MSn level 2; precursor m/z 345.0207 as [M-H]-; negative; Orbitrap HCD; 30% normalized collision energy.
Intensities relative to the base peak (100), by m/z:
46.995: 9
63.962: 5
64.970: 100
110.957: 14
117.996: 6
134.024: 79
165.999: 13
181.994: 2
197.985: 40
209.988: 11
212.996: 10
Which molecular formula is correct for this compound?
C12H14N2O6S2
SMILES:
CSCCC(NS(=O)(=O)c1ccc2[nH]c(=O)oc2c1)C(=O)O
